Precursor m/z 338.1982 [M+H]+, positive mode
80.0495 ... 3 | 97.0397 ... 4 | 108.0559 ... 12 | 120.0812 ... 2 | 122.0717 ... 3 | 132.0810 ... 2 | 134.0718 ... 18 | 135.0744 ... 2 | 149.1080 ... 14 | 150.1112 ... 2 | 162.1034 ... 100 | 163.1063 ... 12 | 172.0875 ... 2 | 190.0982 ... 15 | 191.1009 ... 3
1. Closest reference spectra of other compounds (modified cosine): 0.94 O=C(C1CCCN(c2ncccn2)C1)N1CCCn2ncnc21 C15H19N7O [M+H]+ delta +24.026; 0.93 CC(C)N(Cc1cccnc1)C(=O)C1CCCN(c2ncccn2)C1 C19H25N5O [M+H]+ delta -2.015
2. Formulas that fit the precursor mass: C16H32FNOS2 (0.0 ppm), C19H23N5O (+2.0 ppm), C14H23F4N5 (+5.8 ppm), C16H33ClNO2P (-8.4 ppm), C17H33Cl2NO (-8.9 ppm); 23 CHNOPSFCl formulas within 10 ppm
3. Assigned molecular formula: C19H23N5O
4. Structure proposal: O=C(C1CCCN(c2ncccn2)C1)N1CCCC1c1ccccn1
5. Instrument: Bruker timsTOF Pro 2
6. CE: 40 eV
7. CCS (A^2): 177.5
